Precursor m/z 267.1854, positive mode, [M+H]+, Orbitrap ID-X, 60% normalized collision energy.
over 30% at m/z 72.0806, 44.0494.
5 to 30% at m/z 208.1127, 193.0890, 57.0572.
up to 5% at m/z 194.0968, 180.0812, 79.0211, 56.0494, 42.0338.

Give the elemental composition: C18H22N2
Top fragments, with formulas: 208.1127 C15H14N+, 193.0890 C14H11N+, 72.0806 C4H10N+, 57.0572 C3H7N+, 44.0494 C2H6N+
Unsaturation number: 9
What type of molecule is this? Benzazepines / Dibenzazepines
Enter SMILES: N(C)CCCN1c2ccccc2CCc2ccccc21
Name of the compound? desipramine
